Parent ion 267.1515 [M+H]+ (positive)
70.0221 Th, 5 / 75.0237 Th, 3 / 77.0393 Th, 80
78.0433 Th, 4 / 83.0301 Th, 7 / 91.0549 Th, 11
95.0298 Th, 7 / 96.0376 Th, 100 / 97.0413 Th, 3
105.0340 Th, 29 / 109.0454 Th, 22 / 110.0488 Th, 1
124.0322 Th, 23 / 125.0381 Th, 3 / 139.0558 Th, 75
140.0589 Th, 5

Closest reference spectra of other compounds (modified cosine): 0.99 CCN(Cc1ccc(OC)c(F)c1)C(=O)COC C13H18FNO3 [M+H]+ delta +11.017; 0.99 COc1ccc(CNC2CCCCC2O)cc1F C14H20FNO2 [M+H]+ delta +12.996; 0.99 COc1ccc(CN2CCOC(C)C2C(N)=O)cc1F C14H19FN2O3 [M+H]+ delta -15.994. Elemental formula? C14H19FN2O2. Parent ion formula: C14H20FN2O2+. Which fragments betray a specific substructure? 109.0454 = fluorobenzyl. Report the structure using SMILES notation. COc1ccc(CNC2CCCCNC2=O)cc1F. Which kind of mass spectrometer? Bruker timsTOF Pro 2. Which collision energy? 60 eV.
